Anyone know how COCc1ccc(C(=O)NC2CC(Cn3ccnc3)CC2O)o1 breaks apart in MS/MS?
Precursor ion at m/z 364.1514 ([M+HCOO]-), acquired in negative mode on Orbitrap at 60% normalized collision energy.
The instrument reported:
(41.9981,59) CNO-
(44.9977,100)
(67.0297,59) C3H3N2-
(111.0448,8) C6H7O2-
